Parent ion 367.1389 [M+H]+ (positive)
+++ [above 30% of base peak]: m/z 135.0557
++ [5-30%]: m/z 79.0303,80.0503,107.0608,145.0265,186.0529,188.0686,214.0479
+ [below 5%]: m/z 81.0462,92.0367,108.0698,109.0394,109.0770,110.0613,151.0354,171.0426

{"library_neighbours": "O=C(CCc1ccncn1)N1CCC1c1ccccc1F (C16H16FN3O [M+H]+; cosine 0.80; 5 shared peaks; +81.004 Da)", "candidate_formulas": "C18H26Cl2F2O (-3.4 ppm), C17H17F3N4O2 (+3.4 ppm), C10H20FN8O4P (-3.5 ppm), C12H20F2N6O3S (+8.4 ppm); 101 CHNOPSFCl formulas within 10 ppm", "formula": "C17H17F3N4O2", "smiles": "CC(NC(=O)c1cnn2c1CCC2)(C(N)=O)c1cccc(C(F)(F)F)c1", "name": "2-({4H,5H,6H-pyrrolo[1,2-b]pyrazol-3-yl}formamido)-2-[3-(trifluoromethyl)phenyl]propanamide", "instrument": "Bruker timsTOF Pro 2", "collision_energy": "60 eV", "ccs": "258.1"}
